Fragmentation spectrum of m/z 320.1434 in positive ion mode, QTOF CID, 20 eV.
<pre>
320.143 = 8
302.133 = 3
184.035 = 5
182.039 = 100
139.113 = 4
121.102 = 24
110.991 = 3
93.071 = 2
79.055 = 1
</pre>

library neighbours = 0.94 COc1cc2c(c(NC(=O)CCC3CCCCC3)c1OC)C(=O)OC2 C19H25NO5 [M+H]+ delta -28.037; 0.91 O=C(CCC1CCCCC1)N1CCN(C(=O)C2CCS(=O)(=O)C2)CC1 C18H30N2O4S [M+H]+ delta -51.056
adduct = [M+H]+
neutral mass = 319.1354
formula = C16H21N3O2S
fragments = 182.039 C7H8N3OS+; 139.113 C9H15O+; 121.102 C9H13+
rdbe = 8
smiles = O=C(CCC1CCCCC1)NCc1noc(-c2cccs2)n1
